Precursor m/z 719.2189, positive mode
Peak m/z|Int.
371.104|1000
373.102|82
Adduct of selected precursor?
[2M+Na]+
What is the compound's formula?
C17H20N2O4S
MS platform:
Bruker timsTOF Pro 2
Energy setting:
40 eV
Collision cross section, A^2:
276.1
